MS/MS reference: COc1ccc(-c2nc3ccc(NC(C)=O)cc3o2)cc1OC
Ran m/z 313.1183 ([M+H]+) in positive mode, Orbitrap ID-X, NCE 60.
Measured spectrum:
80.049 5
122.060 5
198.079 12
210.079 9 C13H10N2O+
225.066 3 C13H9N2O2+
226.074 3 C13H10N2O2+
227.082 9 C13H11N2O2+
228.066 6
238.074 8 C14H10N2O2+
240.089 9 C14H12N2O2+
252.089 12 C15H12N2O2+
255.076 14 C14H11N2O3+
256.060 8
268.085 6 C15H12N2O3+
269.092 32 C15H13N2O3+
297.087 100 C16H13N2O4+
